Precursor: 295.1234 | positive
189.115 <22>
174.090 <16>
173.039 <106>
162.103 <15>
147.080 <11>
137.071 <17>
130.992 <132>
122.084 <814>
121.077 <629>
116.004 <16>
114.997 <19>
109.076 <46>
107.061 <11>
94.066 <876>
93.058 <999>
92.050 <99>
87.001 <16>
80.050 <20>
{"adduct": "[M+H]+", "candidate_formulas": "C13H18N4O2S (+3.7 ppm), C10H16F2N4O4 (+7.4 ppm), C17H20ClFO (-8.7 ppm), C15H19ClN2O2 (+8.9 ppm); 34 CHNOPSFCl formulas within 10 ppm", "formula": "C13H18N4O2S", "fragments": "122.084 C7H10N2+, 94.066 C6H8N+, 93.058 C6H7N+", "groups": "sulfonamide, pyridine, imidazole", "smiles": "Cc1cccc(N(C)S(=O)(=O)c2cn(C(C)C)cn2)n1", "name": "N-methyl-N-(6-methylpyridin-2-yl)-1-(propan-2-yl)-1H-imidazole-4-sulfonamide", "instrument": "Bruker timsTOF Pro 2", "collision_energy": "40 eV", "ccs": "165.2"}
